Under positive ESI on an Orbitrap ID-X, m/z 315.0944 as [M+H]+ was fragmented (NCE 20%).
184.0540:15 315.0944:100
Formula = C12H18N4O2S2
Fragments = 184.0540 C7H10N3OS+
Smiles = Cc1nsc(N2CCOC(C(=O)N3CCSCC3)C2)n1
